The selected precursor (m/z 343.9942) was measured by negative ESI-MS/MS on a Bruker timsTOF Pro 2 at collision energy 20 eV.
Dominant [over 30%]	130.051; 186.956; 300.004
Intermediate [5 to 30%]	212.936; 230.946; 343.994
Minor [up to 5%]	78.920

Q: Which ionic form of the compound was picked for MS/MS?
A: [M-H]-
Q: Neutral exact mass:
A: 345.0012
Q: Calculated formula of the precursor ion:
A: C13H12BrFNO4-
Q: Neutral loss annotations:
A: CO2 (carbon dioxide) to 300.004
Q: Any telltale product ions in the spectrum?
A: 78.920 = bromide
Q: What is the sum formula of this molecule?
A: C13H13BrFNO4
Q: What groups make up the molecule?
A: carboxylic acid; amide; benzene ring; morpholine; aryl fluoride; aryl bromide
Q: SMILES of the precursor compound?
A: O=C(O)C1COCCN1C(=O)Cc1ccc(F)c(Br)c1
